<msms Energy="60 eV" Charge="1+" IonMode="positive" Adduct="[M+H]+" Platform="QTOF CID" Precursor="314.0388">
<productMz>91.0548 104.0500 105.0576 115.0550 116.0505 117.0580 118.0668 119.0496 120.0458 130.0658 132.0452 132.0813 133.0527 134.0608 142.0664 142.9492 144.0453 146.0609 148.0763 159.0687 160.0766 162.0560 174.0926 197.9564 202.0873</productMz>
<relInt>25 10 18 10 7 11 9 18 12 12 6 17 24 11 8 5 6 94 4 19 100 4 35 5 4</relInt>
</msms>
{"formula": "C13H16BrNO3", "groups": "amide, methoxy, benzene ring, aryl bromide", "smiles": "COC(C)C(=O)N1CC(C)Oc2ccc(Br)cc21"}
